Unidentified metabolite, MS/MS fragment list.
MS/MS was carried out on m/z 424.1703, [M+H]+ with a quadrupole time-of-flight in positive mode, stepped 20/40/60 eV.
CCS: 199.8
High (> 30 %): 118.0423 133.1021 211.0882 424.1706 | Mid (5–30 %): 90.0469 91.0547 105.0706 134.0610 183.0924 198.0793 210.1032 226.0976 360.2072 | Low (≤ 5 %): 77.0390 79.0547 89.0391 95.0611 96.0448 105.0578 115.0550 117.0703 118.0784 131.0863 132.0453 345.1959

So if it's [M+H]+, the molecule itself is 424.1703 - 1.0073 = 423.1630 Da.
Got 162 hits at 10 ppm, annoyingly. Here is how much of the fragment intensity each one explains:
C20H26FN3O4S +0.5 ppm, 100%
C21H30NO4PS -0.7 ppm, 100%
C23H23ClFN5 +1.0 ppm, 98%
C22H30ClNO3S -1.1 ppm, 98%
C23H25N3O3S +3.2 ppm, 100%
Both C23H25N3O3S and C20H26FN3O4S account for the product ions equally. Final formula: C23H25N3O3S (+3.2 ppm, RDBE 13).
How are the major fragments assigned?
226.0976 C13H12N3O+, loss of C10H14O2S
211.0882 C13H11N2O+, loss of C10H15NO2S
210.1032 C13H12N3+, loss of C10H14O3S
134.0610 C8H8NO+, loss of C15H18N2O2S
133.1021 C10H13+, loss of C13H13N3O3S
Fragment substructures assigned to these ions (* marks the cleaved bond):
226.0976 *NCc1ccc(C(=O)Nc2cccnc2)cc1
211.0882 *Cc1ccc(C(=O)Nc2cccnc2)cc1
133.1021 *c1c(C)c(C)cc(C)c1C
So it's Cc1cc(C)c(C)c(S(=O)(=O)NCc2ccc(C(=O)Nc3cccnc3)cc2)c1C, which fits C23H25N3O3S.
